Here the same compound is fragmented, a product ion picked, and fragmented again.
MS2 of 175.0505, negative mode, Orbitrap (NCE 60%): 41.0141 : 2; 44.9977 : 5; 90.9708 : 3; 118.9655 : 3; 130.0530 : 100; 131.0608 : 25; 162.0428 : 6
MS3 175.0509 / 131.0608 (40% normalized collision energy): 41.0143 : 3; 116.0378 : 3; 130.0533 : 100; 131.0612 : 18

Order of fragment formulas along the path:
C9H7N2O2-, minus CO2 gives C8H7N2-
{"adduct": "[M-H]-", "formula": "C9H8N2O2", "smiles": "O=C(O)Cc1ccc2nc[nH]c2c1"}
